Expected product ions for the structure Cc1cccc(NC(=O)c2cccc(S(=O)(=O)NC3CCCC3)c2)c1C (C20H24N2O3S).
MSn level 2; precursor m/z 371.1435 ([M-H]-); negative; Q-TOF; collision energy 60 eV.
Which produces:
63.963 392 O2S-
64.971 297 HO2S-
139.995 30 C6H4O2S-
146.060 83 C9H8NO-
148.044 999 C5H10NO2S-
Ion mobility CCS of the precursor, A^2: 194.8
